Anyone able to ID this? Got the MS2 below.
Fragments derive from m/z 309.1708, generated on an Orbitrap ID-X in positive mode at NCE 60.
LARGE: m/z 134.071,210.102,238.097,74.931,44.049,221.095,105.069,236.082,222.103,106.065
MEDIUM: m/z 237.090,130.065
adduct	[M+H]+
neutral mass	308.1637
precursor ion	C18H21N4O+
fragments	238.097 C14H12N3O+, 237.090 C14H11N3O+, 236.082 C14H10N3O+, 222.103 C14H12N3+, 221.095 C14H11N3+, 210.102 C13H12N3+, 105.069 C8H9+, 44.049 C2H6N+
formula	C18H20N4O
rdbe	11
groups	tertiary amine, nitrile, benzene ring, pyridine
name	2-amino-4-(2-ethoxyphenyl)-6-methyl-5,6,7,8-tetrahydro-1,6-naphthyridine-3-carbonitrile
smiles	CCOc1ccccc1-c1c(C#N)c(N)nc2c1CN(C)CC2
